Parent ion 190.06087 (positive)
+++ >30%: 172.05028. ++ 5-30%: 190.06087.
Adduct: [M+H]+
Formula: C9H7N3O2
Fragments: 172.05028 C9H6N3O+
Neutral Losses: H2O (water) to 172.05028
Smiles: O=C(O)c1cccnc1-n1cccn1
Instrument: Orbitrap ID-X
Collision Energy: NCE 20%
